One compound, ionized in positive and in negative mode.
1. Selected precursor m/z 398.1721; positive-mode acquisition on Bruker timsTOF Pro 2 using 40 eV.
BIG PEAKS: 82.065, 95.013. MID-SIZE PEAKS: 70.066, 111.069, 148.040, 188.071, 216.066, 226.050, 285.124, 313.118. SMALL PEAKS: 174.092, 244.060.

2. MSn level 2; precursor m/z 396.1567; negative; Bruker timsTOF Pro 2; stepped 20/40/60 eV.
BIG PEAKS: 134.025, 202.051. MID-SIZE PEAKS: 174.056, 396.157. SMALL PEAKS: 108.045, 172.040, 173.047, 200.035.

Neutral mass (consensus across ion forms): 397.1648 from 398.1721 as [M+H]+, 397.1640 from 396.1567 as [M-H]-
FORMULA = C21H23N3O5
FRAGMENTS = from the [M+H]+ precursor, 216.066 C12H10NO3+; 188.071 C11H10NO2+; 95.013 C5H3O2+; 82.065 C5H8N+; 70.066 C4H8N+
SMILES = O=C(Nc1cccc(OCC(=O)N2CCCC2C(=O)NC2CC2)c1)c1ccco1
